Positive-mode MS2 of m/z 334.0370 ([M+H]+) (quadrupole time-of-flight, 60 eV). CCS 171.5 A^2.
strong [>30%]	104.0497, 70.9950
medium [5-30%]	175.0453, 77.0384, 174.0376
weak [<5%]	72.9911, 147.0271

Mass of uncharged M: 333.0293
Anyone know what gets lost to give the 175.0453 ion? C6H4FO2S
Give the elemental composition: C16H12FNO2S2
RDBE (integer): 11
Candidate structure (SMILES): O=S(=O)(Cc1csc(-c2ccccc2)n1)c1ccc(F)cc1
What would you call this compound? 4-[(4-fluorobenzenesulfonyl)methyl]-2-phenyl-1,3-thiazole
